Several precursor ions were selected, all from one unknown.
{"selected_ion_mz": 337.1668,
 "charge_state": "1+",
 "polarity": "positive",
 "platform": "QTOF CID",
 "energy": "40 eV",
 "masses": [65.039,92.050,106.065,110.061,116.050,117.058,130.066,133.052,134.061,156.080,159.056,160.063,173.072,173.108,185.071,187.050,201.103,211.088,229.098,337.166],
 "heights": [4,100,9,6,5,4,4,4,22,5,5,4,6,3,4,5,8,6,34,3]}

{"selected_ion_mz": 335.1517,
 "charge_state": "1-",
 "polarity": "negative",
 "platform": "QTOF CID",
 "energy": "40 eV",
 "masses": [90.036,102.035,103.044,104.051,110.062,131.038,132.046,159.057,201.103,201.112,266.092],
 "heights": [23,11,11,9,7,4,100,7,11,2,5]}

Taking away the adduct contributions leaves 336.1595 from 337.1668 as [M+H]+, 336.1590 from 335.1517 as [M-H]-.
{"formula": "C19H20N4O2", "fragments": "from the [M-H]- precursor, 266.092 C15H12N3O2-, 201.103 C12H13N2O-, 159.057 C9H7N2O-, 90.036 C6H4N-", "smiles": "CCCc1noc2nc(C3CC3)cc(C(=O)Nc3ncccc3C)c12"}
